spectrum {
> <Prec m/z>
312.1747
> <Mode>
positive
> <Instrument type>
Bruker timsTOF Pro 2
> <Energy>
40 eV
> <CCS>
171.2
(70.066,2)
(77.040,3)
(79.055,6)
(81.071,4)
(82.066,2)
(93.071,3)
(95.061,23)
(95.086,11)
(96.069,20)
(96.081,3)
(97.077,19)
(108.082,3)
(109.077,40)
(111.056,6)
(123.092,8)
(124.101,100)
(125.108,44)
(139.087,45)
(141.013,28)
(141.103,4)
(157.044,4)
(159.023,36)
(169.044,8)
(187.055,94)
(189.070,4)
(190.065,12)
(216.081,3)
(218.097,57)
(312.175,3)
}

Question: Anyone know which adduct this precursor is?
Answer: [M+H]+
Question: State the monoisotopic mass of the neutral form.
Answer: 311.1667
Question: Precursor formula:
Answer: C15H26N3O2S+
Question: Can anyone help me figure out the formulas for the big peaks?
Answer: 218.097 C8H16N3O2S+, 141.013 C5H5N2OS+, 125.108 C7H13N2+, 124.101 C7H12N2+, 109.077 C6H9N2+
Question: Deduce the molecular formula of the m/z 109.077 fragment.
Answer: C6H9N2+
Question: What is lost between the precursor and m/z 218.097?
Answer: C7H10
Question: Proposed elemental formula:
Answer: C15H25N3O2S
Question: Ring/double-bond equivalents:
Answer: 5
Question: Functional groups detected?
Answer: sulfonamide, pyrazole
Question: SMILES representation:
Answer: Cc1nn(CC)c(C)c1S(=O)(=O)N(C)C(C1CC1)C1CC1
